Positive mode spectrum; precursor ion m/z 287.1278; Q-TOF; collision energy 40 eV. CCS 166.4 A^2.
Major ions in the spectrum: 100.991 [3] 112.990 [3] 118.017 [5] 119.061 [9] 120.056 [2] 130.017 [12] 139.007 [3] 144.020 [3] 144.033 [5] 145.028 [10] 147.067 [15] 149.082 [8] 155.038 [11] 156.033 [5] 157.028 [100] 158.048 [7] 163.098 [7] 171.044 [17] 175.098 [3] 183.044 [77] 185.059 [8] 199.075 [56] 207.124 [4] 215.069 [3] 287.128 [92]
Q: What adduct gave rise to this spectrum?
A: [M+H]+
Q: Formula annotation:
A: C12H19ClN4O2
Q: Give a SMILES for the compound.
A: C1(C)(C)CN(c2ncnc(N)c2Cl)CC(COC)O1
